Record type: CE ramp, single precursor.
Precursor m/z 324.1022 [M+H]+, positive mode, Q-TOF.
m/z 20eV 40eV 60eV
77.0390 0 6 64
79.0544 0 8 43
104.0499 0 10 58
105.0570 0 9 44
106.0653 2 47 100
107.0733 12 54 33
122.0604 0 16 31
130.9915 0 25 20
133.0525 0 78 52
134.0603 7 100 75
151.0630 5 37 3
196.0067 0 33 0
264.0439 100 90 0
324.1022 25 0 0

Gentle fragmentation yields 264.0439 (C11H10N3O3S+) as the main ion, while stronger fragmentation makes 106.0653 (C7H8N+) the main ion.
1. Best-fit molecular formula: C14H17N3O4S
2. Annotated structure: S(=O)(=O)(Nc1ccc(C(=O)O)c(C)c1)c1cnn(C(C)C)c1
